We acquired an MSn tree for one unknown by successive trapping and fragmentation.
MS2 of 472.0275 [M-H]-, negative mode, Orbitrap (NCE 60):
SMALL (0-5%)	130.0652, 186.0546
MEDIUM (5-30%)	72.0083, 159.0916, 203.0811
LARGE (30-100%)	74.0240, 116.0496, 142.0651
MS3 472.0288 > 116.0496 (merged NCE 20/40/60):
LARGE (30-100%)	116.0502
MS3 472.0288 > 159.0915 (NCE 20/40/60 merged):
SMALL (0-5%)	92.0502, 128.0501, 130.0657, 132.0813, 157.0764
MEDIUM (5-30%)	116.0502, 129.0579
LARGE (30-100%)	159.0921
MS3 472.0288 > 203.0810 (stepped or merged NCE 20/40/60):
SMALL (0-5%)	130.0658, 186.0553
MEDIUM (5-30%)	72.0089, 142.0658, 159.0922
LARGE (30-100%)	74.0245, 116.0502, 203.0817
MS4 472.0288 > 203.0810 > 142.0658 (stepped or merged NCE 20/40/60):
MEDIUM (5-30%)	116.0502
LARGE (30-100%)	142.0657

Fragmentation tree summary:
C22H16Cl2N3O3S- -(C14H10Cl2N2O3S)-> C8H6N-
C22H16Cl2N3O3S- -(C12H5Cl2NO3S)-> C10H11N2-
C22H16Cl2N3O3S- -(C11H5Cl2NOS)-> C11H11N2O2- -(CH3NO2)-> C10H8N-
FORMULA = C22H17Cl2N3O3S
SMILES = c1sc(-c2c(Cl)cccc2Cl)nc1CC(=O)NC(Cc1c[nH]c2ccccc12)C(=O)O
